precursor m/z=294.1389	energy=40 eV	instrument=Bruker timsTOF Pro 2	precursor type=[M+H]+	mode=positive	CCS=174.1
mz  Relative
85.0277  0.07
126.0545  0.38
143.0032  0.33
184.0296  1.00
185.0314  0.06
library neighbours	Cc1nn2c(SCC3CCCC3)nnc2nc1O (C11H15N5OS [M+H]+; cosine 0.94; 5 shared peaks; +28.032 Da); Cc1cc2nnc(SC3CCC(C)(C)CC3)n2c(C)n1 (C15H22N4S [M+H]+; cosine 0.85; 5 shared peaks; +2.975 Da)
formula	C13H19N5OS
fragments	184.0296 C5H6N5OS+
groups	thioether
smiles	Cc1nn2c(SCC3CCCCCC3)nnc2nc1O
